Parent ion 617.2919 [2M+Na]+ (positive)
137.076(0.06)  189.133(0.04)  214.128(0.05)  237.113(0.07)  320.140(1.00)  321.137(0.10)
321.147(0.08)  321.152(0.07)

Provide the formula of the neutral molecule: C14H23N3O2S
What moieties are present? amide, thioether
Tentative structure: Cc1noc(C(C)SCC(=O)NC2CCCCC2C)n1
Which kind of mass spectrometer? Bruker timsTOF Pro 2
Collision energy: 60 eV
Collision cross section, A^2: 240.8
